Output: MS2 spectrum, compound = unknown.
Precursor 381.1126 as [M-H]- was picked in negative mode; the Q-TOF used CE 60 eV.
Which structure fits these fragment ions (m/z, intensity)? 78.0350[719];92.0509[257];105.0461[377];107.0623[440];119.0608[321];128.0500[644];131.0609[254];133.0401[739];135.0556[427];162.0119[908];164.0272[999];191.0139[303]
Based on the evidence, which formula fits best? C20H19ClN4O2. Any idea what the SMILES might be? O=C(Cc1c[nH]c2cccc(Cl)c12)N1CCN(C(=O)c2ccccn2)CC1.
